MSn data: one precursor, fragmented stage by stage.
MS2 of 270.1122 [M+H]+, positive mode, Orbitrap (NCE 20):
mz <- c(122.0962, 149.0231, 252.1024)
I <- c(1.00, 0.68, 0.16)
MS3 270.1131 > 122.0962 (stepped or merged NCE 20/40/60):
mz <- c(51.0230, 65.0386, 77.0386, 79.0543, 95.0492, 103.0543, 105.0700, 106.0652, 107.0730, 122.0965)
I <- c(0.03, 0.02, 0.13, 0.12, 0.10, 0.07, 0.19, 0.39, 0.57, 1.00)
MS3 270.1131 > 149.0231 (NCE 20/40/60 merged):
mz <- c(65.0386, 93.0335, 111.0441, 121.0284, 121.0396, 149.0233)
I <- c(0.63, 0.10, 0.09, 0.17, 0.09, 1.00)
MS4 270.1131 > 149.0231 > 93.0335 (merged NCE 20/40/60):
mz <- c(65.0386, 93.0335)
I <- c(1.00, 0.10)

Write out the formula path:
C16H16NO3+ -(C8H4O3)-> C8H12N+
C16H16NO3+ -(C8H11N)-> C8H5O3+ -(C2O2)-> C6H5O+
1. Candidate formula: C16H15NO3
2. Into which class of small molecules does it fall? Benzene and substituted derivatives / Anilides
3. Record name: Ftaxilide
4. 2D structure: Cc1cccc(C)c1NC(=O)c1ccccc1C(=O)O
